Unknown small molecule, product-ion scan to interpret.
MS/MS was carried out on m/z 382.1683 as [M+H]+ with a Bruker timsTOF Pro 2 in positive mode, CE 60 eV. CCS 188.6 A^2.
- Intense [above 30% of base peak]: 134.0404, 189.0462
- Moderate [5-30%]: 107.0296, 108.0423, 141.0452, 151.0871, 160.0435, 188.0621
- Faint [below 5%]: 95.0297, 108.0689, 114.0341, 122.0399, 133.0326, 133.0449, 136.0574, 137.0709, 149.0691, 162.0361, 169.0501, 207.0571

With [M+H]+ as the ion type, we get M = 382.1683 - 1.0073 = 381.1610.
formula_candidates=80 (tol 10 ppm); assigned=C20H20FN5O2; error=+2.4 ppm; rdbe=13
Key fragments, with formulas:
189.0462 C10H6FN2O+, loss of C10H15N3O
188.0621 C10H7FN3+, loss of C10H14N2O2
160.0435 C9H5FN2+, loss of C11H16N3O2
151.0871 C8H11N2O+, loss of C12H10FN3O
141.0452 C9H5N2+, loss of C11H16FN3O2
114.0341 C8H4N+, loss of C12H17FN4O2
95.0297 C6H4F+, loss of C14H17N5O2
Structural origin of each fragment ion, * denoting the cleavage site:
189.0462 *C(=O)c1ccn(-c2cccc(F)c2)n1
160.0435 *c1ccn(-c2cccc(F)c2)n1
141.0452 *c1cccc(-n2ccc(*)n2)c1
95.0297 *c1cccc(F)c1
What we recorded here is 1-[1-(3-fluorophenyl)-1H-pyrazole-3-carbonyl]-4-(4-methoxypyridin-2-yl)piperazine, with formula C20H20FN5O2 and SMILES COc1ccnc(N2CCN(C(=O)c3ccn(-c4cccc(F)c4)n3)CC2)c1.
